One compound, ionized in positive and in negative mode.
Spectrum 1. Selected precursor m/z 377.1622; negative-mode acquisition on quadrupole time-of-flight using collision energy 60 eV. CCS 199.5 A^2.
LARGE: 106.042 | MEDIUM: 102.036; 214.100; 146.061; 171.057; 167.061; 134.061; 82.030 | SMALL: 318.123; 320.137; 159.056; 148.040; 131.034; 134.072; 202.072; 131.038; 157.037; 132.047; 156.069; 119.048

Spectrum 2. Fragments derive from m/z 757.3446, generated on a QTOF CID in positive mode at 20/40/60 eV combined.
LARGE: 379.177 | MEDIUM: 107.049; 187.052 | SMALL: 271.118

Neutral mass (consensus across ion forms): 378.1695 from 377.1622 as [M-H]-; 378.1687 from 757.3446 as [2M+H]+
FORMULA: C21H22N4O3
FRAGMENTS: from the [M-H]- precursor, 214.100 C12H12N3O-, 171.057 C10H7N2O-, 167.061 C11H7N2-, 146.061 C9H8NO-, 102.036 C7H4N-
SMILES: Cc1nnc(-c2cccc(C(=O)N3CCN(Cc4cccc(O)c4)CC3)c2)o1
